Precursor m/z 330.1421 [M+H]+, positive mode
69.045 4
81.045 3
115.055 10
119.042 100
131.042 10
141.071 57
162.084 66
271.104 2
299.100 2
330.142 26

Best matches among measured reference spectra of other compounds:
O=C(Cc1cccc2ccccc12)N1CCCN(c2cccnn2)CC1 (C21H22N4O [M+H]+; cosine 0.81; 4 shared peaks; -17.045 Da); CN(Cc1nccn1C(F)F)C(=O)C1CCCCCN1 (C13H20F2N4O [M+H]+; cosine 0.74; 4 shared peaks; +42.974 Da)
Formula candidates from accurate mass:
C10H19ClF3N7 (+1.7 ppm), C18H17F2N3O (+2.6 ppm), C12H20ClN7O2 (-5.7 ppm), C14H26Cl2FNO2 (+7.2 ppm); 46 CHNOPSFCl formulas within 10 ppm
Best-fit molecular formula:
C18H17F2N3O
Assign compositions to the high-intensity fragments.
162.084 C6H10F2N3+, 131.042 C5H5F2N2+, 119.042 C4H5F2N2+, 69.045 C3H5N2+
RDB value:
11
Connectivity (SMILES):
CN(Cc1nccn1C(F)F)C(=O)Cc1ccc2ccccc2c1
Which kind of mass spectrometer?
Bruker timsTOF Pro 2
Collision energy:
stepped 20/40/60 eV
CCS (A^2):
174.2
